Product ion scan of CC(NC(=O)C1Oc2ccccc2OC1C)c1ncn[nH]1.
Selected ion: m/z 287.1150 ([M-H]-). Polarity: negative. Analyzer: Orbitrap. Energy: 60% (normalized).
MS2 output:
strong (>30%): 94.041 [C4H4N3-] 108.021 111.067 [C4H7N4-]
medium (5-30%): 41.998 [CNO-] 68.025 [C2H2N3-] 92.050 [C6H6N-] 109.029 [C6H5O2-] 149.060 [C9H9O2-]
